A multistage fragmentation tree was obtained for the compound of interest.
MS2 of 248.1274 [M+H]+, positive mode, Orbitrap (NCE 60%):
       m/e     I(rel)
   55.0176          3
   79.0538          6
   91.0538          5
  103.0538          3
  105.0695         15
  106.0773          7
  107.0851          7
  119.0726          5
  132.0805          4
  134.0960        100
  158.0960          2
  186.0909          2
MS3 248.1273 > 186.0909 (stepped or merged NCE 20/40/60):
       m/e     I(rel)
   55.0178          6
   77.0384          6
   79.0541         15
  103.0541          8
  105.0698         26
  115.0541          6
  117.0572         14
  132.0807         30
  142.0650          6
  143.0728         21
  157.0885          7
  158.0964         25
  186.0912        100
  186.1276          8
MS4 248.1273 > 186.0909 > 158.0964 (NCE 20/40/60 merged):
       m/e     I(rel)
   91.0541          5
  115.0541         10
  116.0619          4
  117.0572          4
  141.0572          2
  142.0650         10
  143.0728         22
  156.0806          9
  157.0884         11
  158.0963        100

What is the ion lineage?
C14H18NO3+ -(C2H6O2)-> C12H12NO+ -(CO)-> C11H12N+
Identify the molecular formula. C14H17NO3
2D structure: Cc1ccc(N2CC(C(=O)O)CCC2=O)cc1C
Identity: 1-(3,4-dimethylphenyl)-6-oxopiperidine-3-carboxylic acid
